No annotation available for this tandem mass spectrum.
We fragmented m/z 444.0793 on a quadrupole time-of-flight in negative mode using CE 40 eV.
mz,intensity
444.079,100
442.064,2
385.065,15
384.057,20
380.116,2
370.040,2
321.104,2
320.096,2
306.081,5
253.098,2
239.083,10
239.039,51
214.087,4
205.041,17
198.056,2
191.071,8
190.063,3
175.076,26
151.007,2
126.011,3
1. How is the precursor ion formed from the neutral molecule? [M-H]-
2. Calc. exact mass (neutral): 445.0863
3. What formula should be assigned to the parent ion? C21H19ClN3O4S-
4. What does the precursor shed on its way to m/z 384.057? C2H4O2
5. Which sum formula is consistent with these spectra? C21H20ClN3O4S
6. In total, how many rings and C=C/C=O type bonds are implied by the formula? 13
7. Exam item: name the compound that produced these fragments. methyl 1-(4-{[1-(4-chlorophenyl)-3-methyl-1H-pyrazol-5-yl]sulfamoyl}phenyl)cyclopropane-1-carboxylate
8. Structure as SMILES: COC(=O)C1(c2ccc(S(=O)(=O)Nc3cc(C)nn3-c3ccc(Cl)cc3)cc2)CC1
